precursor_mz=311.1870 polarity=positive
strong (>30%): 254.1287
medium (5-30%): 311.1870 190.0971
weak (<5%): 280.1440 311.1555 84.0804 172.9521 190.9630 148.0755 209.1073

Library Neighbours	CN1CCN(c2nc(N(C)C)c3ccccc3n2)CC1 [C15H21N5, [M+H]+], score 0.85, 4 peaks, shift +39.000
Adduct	[M+H]+
Candidate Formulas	C15H31FOS2 (-1.0 ppm), C18H22N4O (+1.2 ppm), C14H27FO6 (+1.8 ppm), C8H20F2N10O (+2.5 ppm); 11 CHNOPSFCl formulas within 5 ppm
Formula	C18H22N4O
Fragments	280.1440 C17H18N3O+, 254.1287 C15H16N3O+, 190.0971 C10H12N3O+
Smiles	c1(-c2ccccc2C)cc(N2CCN(C)CC2)ncc1C(N)=O
Instrument	Orbitrap ID-X
Collision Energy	NCE 30
